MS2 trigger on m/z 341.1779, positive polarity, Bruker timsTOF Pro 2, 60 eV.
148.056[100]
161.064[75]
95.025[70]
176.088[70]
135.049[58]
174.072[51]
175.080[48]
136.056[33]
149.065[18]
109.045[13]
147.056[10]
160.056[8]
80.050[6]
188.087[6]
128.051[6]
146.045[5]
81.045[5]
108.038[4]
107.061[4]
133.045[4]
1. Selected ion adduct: [M+H]+
2. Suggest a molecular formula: C19H21FN4O
3. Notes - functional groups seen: amide, benzene ring, indole, pyrazole, aryl fluoride
4. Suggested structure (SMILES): CC(C)(CNC(=O)c1ccnn1C1CC1)c1c[nH]c2cc(F)ccc12
